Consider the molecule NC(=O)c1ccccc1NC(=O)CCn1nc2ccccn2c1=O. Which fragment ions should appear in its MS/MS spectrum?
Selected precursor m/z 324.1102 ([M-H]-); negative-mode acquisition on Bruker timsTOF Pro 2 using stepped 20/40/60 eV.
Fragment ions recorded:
over 30%: 134.0360, 189.0664 | 5 to 30%: 171.0565, 324.1104 | up to 5%: 106.0295
